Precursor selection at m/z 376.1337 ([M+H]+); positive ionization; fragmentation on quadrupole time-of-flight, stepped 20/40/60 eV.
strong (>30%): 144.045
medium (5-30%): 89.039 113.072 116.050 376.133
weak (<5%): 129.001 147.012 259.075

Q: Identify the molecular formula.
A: C18H21N3O4S
Q: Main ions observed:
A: 144.045 C9H6NO+; 129.001 C5H5O2S+; 116.050 C8H6N+; 113.072 C5H9N2O+
Q: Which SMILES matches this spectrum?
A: O=C(c1cc2ccccc2[nH]1)N1CCN(C(=O)C2CCS(=O)(=O)C2)CC1
